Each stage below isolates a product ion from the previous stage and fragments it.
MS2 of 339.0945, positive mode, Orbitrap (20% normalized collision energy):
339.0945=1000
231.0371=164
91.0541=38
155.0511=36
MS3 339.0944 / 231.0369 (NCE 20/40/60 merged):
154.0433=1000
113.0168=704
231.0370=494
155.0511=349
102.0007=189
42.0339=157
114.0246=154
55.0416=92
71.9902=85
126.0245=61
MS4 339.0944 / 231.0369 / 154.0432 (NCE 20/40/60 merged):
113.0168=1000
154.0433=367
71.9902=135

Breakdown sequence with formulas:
C14H19N4O2S2+, minus C7H8O gives C7H11N4OS2+, minus CH3NOS gives C6H8N3S+
1. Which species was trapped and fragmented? [M+H]+
2. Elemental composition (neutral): C14H18N4O2S2
3. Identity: N,3-dimethyl-N-(1-phenylmethanesulfonylazetidin-3-yl)-1,2,4-thiadiazol-5-amine
4. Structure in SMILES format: Cc1nsc(N(C)C2CN(S(=O)(=O)Cc3ccccc3)C2)n1
